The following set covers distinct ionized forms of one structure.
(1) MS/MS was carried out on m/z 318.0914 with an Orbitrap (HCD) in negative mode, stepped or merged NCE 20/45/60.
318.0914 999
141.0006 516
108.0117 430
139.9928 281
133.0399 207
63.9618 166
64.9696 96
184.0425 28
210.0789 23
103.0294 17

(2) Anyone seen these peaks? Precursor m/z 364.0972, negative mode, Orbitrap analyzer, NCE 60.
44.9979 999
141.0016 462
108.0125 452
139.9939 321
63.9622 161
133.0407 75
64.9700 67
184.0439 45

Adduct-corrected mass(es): 319.0987 from 318.0914 as [M-H]-; 319.0990 from 364.0972 as [M+HCOO]-.
Q: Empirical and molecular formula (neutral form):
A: C15H17N3O3S
Q: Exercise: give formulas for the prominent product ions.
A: from the [M+HCOO]- precursor, 141.0016 C6H5O2S-; 139.9939 C6H4O2S-; 133.0407 C7H5N2O-; 108.0125 C2H6NO2S-; 63.9622 O2S-
Q: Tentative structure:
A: c1cc(S(=O)(=O)N(C)C)ccc1C(=O)NCc1ccccn1
